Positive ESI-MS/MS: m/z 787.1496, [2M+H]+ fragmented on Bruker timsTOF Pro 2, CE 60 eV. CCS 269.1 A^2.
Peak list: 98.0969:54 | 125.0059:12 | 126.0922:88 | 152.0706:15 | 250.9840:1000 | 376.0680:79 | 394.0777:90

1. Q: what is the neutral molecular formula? C18H19NO5S2
2. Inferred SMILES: CC1C(C(=O)O)CCCN1C(=O)c1ccc(S(=O)(=O)c2ccccc2)s1
